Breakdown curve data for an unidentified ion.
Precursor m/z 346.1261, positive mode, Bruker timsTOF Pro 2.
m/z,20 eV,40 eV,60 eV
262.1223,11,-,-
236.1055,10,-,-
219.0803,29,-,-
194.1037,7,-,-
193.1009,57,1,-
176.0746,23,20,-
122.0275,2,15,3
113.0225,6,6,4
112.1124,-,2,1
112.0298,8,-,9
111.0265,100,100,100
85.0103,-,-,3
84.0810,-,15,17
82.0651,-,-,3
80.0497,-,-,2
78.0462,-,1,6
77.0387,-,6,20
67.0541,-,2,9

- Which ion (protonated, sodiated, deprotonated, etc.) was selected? [M+H]+
- Fragment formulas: 262.1223 C10H20N3O3S+, 219.0803 C8H15N2O3S+, 193.1009 C7H17N2O2S+, 176.0746 C7H14NO2S+, 122.0275 C3H8NO2S+, 111.0265 C6H7S+, 84.0810 C5H10N+
- Which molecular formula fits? C14H23N3O3S2
- Structure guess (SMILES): CCS(=O)(=O)N1CCC(NC(=O)NC(C)c2cccs2)CC1
